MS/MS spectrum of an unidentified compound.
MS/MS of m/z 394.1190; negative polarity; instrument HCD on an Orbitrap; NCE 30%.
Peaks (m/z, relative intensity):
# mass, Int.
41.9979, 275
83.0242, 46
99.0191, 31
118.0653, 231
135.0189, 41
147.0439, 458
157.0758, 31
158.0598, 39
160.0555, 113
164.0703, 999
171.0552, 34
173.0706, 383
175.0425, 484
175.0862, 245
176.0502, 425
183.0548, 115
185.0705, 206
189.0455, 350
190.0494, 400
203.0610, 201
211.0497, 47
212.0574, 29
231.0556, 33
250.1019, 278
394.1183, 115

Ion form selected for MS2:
[M-H]-
Identify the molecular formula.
C21H18FN3O4
SMILES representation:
O=C(Cn1nc(-c2ccccc2F)ccc1=O)NC(Cc1ccccc1)C(=O)O
